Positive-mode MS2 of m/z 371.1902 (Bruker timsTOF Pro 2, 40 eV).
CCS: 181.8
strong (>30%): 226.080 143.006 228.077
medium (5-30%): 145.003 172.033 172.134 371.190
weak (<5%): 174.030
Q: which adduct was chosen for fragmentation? [M+H]+. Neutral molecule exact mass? 370.1823. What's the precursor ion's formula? C19H29ClFN2O2+. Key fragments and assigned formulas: 226.080 C12H14ClFN+; 172.033 C8H8ClFN+; 143.006 C7H5ClF+. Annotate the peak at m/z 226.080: C12H14ClFN+. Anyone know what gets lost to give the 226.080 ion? C7H15NO2. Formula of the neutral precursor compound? C19H28ClFN2O2. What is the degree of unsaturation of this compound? 6. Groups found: alcohol; secondary amine; tertiary amine; benzene ring; piperidine; aryl fluoride; aryl chloride. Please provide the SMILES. OCC1(CNC2CCN(Cc3c(F)cccc3Cl)CC2)CCOCC1. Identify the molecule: {4-[({1-[(2-chloro-6-fluorophenyl)methyl]piperidin-4-yl}amino)methyl]oxan-4-yl}methanol.
